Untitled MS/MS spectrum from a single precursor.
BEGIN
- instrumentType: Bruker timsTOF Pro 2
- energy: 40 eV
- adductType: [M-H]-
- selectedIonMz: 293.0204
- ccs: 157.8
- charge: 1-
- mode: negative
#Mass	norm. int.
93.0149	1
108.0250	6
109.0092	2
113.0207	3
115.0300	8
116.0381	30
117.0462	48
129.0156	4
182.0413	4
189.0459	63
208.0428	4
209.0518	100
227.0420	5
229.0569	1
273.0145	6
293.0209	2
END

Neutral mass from [M-H]-: 293.0204 + 1.0073 = 294.0277 Da.
Taking C13H8F2N2O2S from the 72 candidates at 10 ppm (+0.8 ppm error, RDBE 10).
Going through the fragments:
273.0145 C13H6FN2O2S-, loss of hydrogen fluoride (FH)
117.0462 C7H5N2-, loss of C6H2F2O2S
116.0381 C7H4N2-, loss of C6H3F2O2S
115.0300 C7H3N2-, loss of C6H4F2O2S
113.0207 C6H3F2-, loss of C7H4N2O2S
Formula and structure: C13H8F2N2O2S; N#Cc1cccc(NS(=O)(=O)c2ccc(F)cc2F)c1
